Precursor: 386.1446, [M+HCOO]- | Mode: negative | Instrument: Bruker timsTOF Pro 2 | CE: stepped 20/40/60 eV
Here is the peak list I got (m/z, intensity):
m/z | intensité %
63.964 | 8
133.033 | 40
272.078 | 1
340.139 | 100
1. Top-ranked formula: C17H24FNO3S
2. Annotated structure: Fc1cccc(C(C)(C)NC(=O)CCS(=O)(=O)C2CCCC2)c1
3. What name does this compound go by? 3-(cyclopentanesulfonyl)-N-[2-(3-fluorophenyl)propan-2-yl]propanamide
